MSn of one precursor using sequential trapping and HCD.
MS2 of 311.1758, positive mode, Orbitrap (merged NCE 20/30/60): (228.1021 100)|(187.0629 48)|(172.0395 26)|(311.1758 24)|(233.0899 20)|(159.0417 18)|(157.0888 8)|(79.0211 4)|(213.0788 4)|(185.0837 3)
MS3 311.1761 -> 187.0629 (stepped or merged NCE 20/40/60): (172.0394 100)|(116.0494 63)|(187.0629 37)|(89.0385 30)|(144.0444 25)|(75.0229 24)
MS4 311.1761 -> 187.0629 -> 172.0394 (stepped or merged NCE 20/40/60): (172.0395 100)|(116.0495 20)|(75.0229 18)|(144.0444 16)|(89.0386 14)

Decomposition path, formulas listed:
C19H23N2O2+ -(C8H14N)-> C11H9NO2+ -(CH3)-> C10H6NO2+
{"adduct": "[M+H-H2O]+", "formula": "C19H24N2O3", "smiles": "c1(C)c(C(=O)NCC(O)C2CC2)c2cc(OC)ccc2n1C1CC1"}
